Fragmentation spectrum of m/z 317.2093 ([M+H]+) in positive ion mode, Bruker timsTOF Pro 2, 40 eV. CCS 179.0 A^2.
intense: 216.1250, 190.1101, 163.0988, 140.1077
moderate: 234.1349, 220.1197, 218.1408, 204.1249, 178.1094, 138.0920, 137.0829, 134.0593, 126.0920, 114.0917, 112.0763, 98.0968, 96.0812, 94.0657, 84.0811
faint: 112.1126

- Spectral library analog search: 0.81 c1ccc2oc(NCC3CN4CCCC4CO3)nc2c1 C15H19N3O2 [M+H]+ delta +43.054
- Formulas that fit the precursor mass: C8H26ClFN10 (+1.8 ppm), C16H24N6O (+2.7 ppm), C15H29ClN4O (-3.1 ppm), C11H24F4N6 (+6.8 ppm), C18H33ClS (+9.1 ppm); 17 CHNOPSFCl formulas within 10 ppm
- Which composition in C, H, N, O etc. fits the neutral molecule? C16H24N6O
- Putative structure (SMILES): n1c(CCC)cc(NCC2CN(C3CC3)CCO2)n2ncnc12
